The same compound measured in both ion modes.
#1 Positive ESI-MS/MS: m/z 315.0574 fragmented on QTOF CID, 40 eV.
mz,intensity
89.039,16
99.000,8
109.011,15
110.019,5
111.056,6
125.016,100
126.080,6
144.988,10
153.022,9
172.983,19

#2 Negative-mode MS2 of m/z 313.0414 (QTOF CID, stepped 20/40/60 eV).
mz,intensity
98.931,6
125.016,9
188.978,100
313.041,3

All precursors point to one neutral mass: 314.0501 from 315.0574 as [M+H]+; 314.0487 from 313.0414 as [M-H]-.
FORMULA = C13H15ClN2O3S
FRAGMENTS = from the [M-H]- precursor, 188.978 C7H6ClO2S-, 125.016 C7H6Cl-
SMILES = CCc1onc(C)c1NS(=O)(=O)c1cc(C)ccc1Cl
